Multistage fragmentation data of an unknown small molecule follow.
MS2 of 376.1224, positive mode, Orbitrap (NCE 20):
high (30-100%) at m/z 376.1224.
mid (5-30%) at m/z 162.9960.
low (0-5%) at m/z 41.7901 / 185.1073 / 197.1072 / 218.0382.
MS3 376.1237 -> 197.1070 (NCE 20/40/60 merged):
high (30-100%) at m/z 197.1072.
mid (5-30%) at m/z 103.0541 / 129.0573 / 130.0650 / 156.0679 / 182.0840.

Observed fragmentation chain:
C20H18N5OS+ -(C7H5N3OS)-> C13H13N2+
Adduct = [M+H]+
Formula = C20H17N5OS
Smiles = O=C(c1ccc2nsnc2c1)N1CC(n2c(C3CC3)nc3ccccc32)C1
